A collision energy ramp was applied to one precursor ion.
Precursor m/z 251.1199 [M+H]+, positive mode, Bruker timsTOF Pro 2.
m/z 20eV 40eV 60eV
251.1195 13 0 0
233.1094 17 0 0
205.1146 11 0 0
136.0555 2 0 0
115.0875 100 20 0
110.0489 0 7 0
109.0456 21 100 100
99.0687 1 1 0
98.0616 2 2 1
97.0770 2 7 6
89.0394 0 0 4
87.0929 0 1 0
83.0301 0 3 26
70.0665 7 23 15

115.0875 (C5H11N2O+) rules the low-energy spectrum, and 109.0456 (C7H6F+) rules the high-energy one.
{"fragments": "233.1094 C13H14FN2O+, 205.1146 C12H14FN2+, 115.0875 C5H11N2O+, 109.0456 C7H6F+, 70.0665 C4H8N+", "formula": "C13H15FN2O2", "smiles": "O=C(Cc1ccccc1F)NC1CCCNC1=O"}
